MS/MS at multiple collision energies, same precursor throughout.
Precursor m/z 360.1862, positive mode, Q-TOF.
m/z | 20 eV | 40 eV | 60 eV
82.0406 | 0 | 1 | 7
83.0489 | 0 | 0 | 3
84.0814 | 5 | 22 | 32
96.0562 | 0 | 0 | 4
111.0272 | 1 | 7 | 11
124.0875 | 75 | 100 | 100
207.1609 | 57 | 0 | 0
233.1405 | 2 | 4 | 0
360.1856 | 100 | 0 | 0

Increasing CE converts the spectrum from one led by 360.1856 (C18H26N5OS+) to one led by 124.0875 (C6H10N3+).
Adduct: [M+H]+
Fragments: 207.1609 C11H19N4+, 124.0875 C6H10N3+, 111.0272 C6H7S+, 84.0814 C5H10N+
Formula: C18H25N5OS
Smiles: n1nc2n(c1C1CCCCN1C(=O)NCc1cc(C)cs1)CCCC2
